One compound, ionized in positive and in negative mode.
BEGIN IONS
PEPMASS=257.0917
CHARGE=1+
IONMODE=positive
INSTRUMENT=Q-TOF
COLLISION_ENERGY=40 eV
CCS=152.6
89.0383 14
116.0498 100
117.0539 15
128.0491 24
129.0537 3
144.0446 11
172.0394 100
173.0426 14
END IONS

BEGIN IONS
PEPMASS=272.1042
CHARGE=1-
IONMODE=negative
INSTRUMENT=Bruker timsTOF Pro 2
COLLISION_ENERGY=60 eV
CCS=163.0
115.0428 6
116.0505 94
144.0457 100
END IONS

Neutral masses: 273.1110 from 257.0917 as [M+H-NH3]+; 273.1115 from 272.1042 as [M-H]-.
formula	C14H15N3O3
fragments	from the [M-H]- precursor, 144.0457 C9H6NO-; 116.0505 C8H6N-; 115.0428 C8H5N-
name	4-[(2-oxo-1,2-dihydroquinolin-3-yl)formamido]butanamide
smiles	NC(=O)CCCNC(=O)c1cc2ccccc2[nH]c1=O
